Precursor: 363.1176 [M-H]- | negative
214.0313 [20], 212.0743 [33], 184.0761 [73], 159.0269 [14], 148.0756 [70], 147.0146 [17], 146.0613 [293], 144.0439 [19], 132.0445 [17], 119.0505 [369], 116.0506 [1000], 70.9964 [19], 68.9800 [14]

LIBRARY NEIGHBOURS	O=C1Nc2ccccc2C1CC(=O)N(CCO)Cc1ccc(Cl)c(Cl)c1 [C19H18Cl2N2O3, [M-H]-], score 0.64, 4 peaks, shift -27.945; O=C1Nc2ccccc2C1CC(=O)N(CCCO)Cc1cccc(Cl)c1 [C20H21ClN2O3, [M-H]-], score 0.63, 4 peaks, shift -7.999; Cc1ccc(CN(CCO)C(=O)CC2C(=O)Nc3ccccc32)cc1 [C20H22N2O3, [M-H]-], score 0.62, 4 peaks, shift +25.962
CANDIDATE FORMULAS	C16H23F2O5P (-0.7 ppm), C21H20N2O2S (+0.9 ppm), C20H25ClO2S (-4.1 ppm), C14H23ClFN4O2P (+4.8 ppm), C14H27Cl2FO5 (+8.0 ppm); 116 CHNOPSFCl formulas within 10 ppm
FORMULA	C21H20N2O2S
PRECURSOR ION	C21H19N2O2S-
FRAGMENTS	148.0756 C9H10NO-, 146.0613 C9H8NO-, 119.0505 C8H7O-, 116.0506 C8H6N-
SMILES	O=C(Cc1csc(Cc2ccccc2)n1)N1CCc2ccc(O)cc2C1
INSTRUMENT	Bruker timsTOF Pro 2
COLLISION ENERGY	60 eV
CCS	181.4
